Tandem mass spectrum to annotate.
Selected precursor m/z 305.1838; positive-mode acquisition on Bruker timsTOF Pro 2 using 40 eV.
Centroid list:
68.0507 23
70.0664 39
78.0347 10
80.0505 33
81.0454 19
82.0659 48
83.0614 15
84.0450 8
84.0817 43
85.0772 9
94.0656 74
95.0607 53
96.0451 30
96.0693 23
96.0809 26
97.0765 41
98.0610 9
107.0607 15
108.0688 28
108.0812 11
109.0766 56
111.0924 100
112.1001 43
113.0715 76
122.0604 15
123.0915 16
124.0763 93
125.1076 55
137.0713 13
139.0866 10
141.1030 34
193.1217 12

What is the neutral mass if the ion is [M+H]+? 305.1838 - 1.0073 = 304.1765 Da.
Of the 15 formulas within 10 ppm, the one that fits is C13H20N8O (+1.7 ppm, RDBE 8).
My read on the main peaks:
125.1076 C7H13N2+, loss of C6H8N6O
124.0763 C7H10NO+, loss of C6H11N7
113.0715 C5H9N2O+, loss of C8H12N6
111.0924 C6H11N2+, loss of C7H10N6O
109.0766 C6H9N2+, loss of C7H12N6O
95.0607 C5H7N2+, loss of C8H14N6O
94.0656 C6H8N+, loss of C7H13N7O
84.0817 C5H10N+, loss of C8H11N7O
82.0659 C5H8N+, loss of C8H13N7O
Product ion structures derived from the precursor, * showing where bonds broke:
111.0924 *C1CN(*)CC1N(C)C
109.0766 *C1CN(*)CC1N(C)C
This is 1-[(3R,4S)-3-(dimethylamino)-4-(1H-1,2,3-triazol-1-yl)pyrrolidin-1-yl]-3-(1H-1,2,3-triazol-1-yl)propan-1-one (C13H20N8O): CN(C)C1CN(C(=O)CCn2ccnn2)CC1n1ccnn1
